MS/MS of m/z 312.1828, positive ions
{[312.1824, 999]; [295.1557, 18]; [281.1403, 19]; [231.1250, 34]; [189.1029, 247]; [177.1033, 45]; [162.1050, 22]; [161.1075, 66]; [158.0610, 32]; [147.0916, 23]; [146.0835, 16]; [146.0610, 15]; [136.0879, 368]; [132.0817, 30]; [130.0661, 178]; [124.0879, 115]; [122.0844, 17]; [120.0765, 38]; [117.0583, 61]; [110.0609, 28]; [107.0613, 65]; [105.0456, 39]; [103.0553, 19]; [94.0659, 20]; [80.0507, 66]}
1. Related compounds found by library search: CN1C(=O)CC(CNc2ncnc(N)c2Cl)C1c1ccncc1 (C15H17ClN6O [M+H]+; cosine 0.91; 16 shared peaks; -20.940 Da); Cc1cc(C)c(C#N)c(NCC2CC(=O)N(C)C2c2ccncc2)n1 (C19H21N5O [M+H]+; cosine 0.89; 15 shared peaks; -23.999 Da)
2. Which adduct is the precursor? [M+H]+
3. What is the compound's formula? C17H21N5O
4. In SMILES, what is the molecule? Cc1cnc(NCC2CC(=O)N(C)C2c2ccncc2)nc1C
5. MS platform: Bruker timsTOF Pro 2
6. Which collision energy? 20/40/60 eV combined
7. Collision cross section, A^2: 175.6
